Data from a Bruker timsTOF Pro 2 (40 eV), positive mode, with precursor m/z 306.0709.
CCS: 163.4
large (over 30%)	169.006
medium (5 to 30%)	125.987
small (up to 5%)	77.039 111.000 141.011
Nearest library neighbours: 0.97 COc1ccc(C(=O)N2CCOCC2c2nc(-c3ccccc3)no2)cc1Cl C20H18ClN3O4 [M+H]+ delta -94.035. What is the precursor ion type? [M+H]+. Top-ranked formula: C13H14ClF2NO3. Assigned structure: C1(O)(C(F)F)CCN(C(=O)c2ccc(OC)cc2Cl)C1.
